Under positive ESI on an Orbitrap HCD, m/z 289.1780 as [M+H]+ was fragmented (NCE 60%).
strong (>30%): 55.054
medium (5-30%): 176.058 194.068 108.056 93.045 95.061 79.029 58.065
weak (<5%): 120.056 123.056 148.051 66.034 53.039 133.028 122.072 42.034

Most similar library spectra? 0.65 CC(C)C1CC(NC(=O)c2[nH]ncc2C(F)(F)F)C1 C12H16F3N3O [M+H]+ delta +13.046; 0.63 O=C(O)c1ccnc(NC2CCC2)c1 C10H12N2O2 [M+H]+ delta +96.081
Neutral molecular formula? C14H20N6O
Formula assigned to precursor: C14H21N6O+
Which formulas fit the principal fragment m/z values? 176.058 C7H6N5O+, 148.051 C7H6N3O+, 79.029 C4H3N2+, 66.034 C4H4N+, 58.065 C3H8N+, 55.054 C4H7+
RDB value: 8
What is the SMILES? CN(C(=O)c1n[nH]nc1-c1ccnn1C)C1CC(C)(C)C1
